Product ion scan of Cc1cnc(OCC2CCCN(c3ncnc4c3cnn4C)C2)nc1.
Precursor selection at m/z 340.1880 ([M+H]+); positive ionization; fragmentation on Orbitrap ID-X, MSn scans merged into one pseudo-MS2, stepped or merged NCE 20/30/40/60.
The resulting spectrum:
44.0495 4
79.0542 3
81.0699 4
133.0508 6
149.0822 2
150.0775 2
162.0775 9
176.0931 61
202.1089 7
230.1399 100
340.1881 7
